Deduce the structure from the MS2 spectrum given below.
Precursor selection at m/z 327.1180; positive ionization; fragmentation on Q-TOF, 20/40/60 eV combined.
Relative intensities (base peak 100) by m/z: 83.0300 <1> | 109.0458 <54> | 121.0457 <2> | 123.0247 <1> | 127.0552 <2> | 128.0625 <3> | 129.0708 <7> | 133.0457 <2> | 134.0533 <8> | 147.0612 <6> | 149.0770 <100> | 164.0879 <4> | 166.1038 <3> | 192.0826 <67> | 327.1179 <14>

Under [M+H]+, neutral M equals 327.1180 - 1.0073 = 326.1107 Da.
Considering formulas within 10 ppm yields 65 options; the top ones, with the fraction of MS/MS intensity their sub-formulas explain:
C15H17ClF2N4 -0.8 ppm, 100%
C13H13F3N6O +1.3 ppm, 100%
C15H19FN2O3S +2.1 ppm, 100%
C10H14F4N6O2 -2.2 ppm, 100%
C16H12F2N6 +4.8 ppm, 100%
Both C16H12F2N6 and C15H19FN2O3S rationalize the MS/MS pattern to the same extent, and the correct formula is C15H19FN2O3S (+2.1 ppm, RDBE 7).
Peak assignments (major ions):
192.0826 C11H11FNO+, loss of C4H9NO2S
149.0770 C10H10F+, loss of C5H10N2O3S
147.0612 C10H8F+, loss of C5H12N2O3S
134.0533 C9H7F+, loss of C6H13N2O3S
109.0458 C7H6F+, loss of C8H14N2O3S; fluorobenzyl
Substructure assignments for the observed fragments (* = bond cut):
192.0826 *C(=O)N1CCC(c2cccc(F)c2)C1
149.0770 *CCC(C*)c1cccc(F)c1
147.0612 *CCC(C*)c1cccc(F)c1
109.0458 *C(*)c1cccc(F)c1
Compound: O=C(NC1CCS(=O)(=O)C1)N1CCC(c2cccc(F)c2)C1; Formula: C15H19FN2O3S
